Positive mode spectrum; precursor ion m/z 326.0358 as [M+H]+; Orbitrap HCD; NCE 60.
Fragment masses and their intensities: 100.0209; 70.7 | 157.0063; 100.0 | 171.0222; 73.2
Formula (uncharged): C13H12ClN3O3S. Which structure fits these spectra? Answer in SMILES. C(=O)(CSCc1cc(=O)[nH]c(=O)[nH]1)Nc1ccc(Cl)cc1. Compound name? N-(4-chlorophenyl)-2-{[(2,6-dioxo-1,2,3,6-tetrahydro-4-pyrimidinyl)methyl]sulfanyl}acetamide.
